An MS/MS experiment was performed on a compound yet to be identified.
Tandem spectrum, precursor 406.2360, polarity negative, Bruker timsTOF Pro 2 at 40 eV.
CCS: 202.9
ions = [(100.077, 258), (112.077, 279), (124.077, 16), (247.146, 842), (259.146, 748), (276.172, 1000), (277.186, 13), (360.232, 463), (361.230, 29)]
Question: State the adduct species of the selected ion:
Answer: [M+HCOO]-
Question: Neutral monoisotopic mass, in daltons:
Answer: 361.2365
Question: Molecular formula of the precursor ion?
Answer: C21H32N3O5-
Question: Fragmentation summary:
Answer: 276.172 C15H22N3O2-; 259.146 C15H19N2O2-; 247.146 C14H19N2O2-
Question: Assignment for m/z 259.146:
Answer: C15H19N2O2-
Question: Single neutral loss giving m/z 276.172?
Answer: C6H10O3
Question: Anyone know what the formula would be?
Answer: C20H31N3O3
Question: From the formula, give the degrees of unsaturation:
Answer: 7
Question: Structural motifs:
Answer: amide; methoxy; aniline nitrogen; benzene ring; piperidine
Question: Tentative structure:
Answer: COc1ccccc1N1CCC(NC(=O)CCNC(=O)CC(C)C)CC1
Question: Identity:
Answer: N-(2-{[1-(2-methoxyphenyl)piperidin-4-yl]carbamoyl}ethyl)-3-methylbutanamide
